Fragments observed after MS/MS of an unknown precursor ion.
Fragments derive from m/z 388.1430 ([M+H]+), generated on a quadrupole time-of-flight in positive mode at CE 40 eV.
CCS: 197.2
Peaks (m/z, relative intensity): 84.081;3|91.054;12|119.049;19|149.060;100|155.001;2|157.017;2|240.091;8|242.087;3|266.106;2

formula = C20H22ClN3O3
groups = amide; aniline nitrogen; benzene ring; pyridine; piperidine; aryl chloride
smiles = CC(Nc1ncc(C(=O)N2CCCCC2)cc1Cl)c1ccc2c(c1)OCO2
